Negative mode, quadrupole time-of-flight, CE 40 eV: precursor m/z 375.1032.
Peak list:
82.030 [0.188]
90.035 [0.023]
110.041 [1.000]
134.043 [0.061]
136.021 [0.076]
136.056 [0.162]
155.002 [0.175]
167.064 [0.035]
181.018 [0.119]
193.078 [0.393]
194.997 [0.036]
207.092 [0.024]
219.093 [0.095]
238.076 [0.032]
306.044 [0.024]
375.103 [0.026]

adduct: [M-H]-
formula: C18H18ClFN4O2
smiles: O=C(CN1CCN(C(=O)c2ccc(Cl)cn2)CC1)Nc1ccc(F)cc1
name: 2-[4-(5-chloropyridine-2-carbonyl)piperazin-1-yl]-N-(4-fluorophenyl)acetamide
